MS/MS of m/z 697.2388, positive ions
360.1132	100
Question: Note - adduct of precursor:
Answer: [2M+Na]+
Question: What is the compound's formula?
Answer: C16H17F2N3O3
Question: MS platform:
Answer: Bruker timsTOF Pro 2
Question: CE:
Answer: stepped 20/40/60 eV
Question: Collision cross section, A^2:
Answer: 243.4
